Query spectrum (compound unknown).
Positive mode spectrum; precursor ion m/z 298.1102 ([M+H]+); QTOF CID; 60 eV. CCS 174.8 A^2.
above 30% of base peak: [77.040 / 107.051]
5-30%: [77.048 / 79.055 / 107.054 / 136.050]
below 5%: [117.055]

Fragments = 136.050 C8H8O2+; 107.054 C4H11OS+; 107.051 C7H7O+; 79.055 C6H7+; 77.040 C3H9S+
Formula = C14H19NO4S
Rdbe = 6
Groups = carboxylic acid; sulfonamide; benzene ring
Smiles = CC(C)C1(S(=O)(=O)NCc2ccc(C(=O)O)cc2)CC1
